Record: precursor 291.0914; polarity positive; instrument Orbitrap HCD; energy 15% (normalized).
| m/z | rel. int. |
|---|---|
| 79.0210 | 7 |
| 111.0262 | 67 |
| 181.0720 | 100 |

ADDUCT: [M+H]+
NEUTRAL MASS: 290.0837
FORMULA: C13H14N4O2S
GROUPS: nitrile; thiophene; pyrimidine
SMILES: CC(Nc1c(C#N)c(=O)n(C)c(=O)n1C)c1ccsc1
